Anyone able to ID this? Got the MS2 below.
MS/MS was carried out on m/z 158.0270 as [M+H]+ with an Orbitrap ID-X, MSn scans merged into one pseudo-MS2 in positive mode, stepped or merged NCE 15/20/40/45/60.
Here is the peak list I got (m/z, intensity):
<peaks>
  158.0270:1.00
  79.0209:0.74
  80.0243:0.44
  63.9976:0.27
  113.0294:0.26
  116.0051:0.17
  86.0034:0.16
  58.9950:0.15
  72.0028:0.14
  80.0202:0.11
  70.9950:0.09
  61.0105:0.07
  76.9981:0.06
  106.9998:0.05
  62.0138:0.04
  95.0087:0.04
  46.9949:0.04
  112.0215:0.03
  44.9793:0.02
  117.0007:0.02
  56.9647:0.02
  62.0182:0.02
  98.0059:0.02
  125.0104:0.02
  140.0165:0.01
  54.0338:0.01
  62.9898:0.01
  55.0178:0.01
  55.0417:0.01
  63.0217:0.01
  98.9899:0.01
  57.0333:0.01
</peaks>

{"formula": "C6H7NO2S", "groups": "carboxylic acid, thiazole", "smiles": "Cc1ncc(CC(=O)O)s1"}
